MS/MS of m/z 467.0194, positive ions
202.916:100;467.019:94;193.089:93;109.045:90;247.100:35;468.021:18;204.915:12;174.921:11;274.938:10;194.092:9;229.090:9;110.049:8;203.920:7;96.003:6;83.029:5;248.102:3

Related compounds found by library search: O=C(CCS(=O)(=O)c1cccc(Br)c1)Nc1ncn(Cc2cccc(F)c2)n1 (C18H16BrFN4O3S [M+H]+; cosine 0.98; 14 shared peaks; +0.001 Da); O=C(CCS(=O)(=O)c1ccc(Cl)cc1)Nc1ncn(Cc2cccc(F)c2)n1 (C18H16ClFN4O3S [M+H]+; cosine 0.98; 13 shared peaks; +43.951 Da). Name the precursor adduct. [M+H]+. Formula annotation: C18H16BrFN4O3S. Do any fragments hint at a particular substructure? 109.045 = fluorobenzyl. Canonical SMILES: O=C(CCS(=O)(=O)c1ccc(Br)cc1)Nc1ncn(Cc2cccc(F)c2)n1. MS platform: Bruker timsTOF Pro 2. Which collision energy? 20/40/60 eV combined. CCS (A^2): 205.7.
